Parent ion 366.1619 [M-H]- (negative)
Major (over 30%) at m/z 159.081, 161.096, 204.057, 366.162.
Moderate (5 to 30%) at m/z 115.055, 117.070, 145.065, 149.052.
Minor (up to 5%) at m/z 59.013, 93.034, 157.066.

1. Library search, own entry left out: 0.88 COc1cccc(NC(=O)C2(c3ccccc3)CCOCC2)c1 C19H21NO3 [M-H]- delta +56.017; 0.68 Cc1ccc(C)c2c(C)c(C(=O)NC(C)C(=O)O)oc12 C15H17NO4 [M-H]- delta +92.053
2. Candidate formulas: C21H22FN3O2 (-1.2 ppm), C12H24F2N7O2P (-1.5 ppm), C14H27F5NO2P (-2.1 ppm), C16H25F4N3S (-3.7 ppm), C9H25F3N7O3P (-4.6 ppm); 29 CHNOPSFCl formulas within 5 ppm
3. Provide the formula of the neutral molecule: C21H22FN3O2
4. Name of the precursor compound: N-[(5-fluoro-1-methyl-1H-1,3-benzodiazol-2-yl)methyl]-4-phenyloxane-4-carboxamide
5. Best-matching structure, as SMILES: Cn1c(CNC(=O)C2(c3ccccc3)CCOCC2)nc2cc(F)ccc21
6. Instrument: Orbitrap ID-X
7. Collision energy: NCE 30
